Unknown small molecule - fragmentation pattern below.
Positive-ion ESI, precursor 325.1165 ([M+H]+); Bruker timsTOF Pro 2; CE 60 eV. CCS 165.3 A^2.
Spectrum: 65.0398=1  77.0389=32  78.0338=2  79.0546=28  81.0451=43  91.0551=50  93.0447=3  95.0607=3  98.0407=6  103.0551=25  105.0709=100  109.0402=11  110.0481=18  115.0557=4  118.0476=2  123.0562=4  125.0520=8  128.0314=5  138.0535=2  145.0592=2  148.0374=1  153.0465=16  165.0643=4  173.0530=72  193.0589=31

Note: [M+H]+ assumed; M = 325.1165 - 1.0073 = 324.1092 Da.
Accurate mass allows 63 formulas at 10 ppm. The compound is C16H15F3N2O2 (+2.0 ppm, 9 rings plus double bonds).
Assign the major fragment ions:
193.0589 C7H8F3N2O+, loss of C9H8O
165.0643 C6H8F3N2+, loss of C10H8O2
109.0402 C5H5N2O+, loss of C11H11F3O
93.0447 C5H5N2+, loss of C11H11F3O2
81.0451 C4H5N2+, loss of C12H11F3O2
79.0546 C6H7+, loss of C10H9F3N2O2
77.0389 C6H5+, loss of C10H11F3N2O2; phenyl
Q: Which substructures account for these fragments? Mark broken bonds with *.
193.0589 *Nc1cccn(CC(F)(F)F)c1=O
109.0402 *Nc1cccn(*)c1=O
79.0546 *c1ccccc1
77.0389 *c1ccccc1
Thus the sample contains N-[2-oxo-1-(2,2,2-trifluoroethyl)-1,2-dihydropyridin-3-yl]-3-phenylpropanamide (C16H15F3N2O2), drawn as O=C(CCc1ccccc1)Nc1cccn(CC(F)(F)F)c1=O.
